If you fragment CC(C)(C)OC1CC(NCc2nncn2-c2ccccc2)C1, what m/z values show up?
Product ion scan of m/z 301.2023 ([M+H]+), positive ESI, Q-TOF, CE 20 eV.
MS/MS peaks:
strong (>30%): 146.072 245.140
medium (5-30%): 100.077
weak (<5%): 301.203
Ion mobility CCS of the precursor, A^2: 172.8
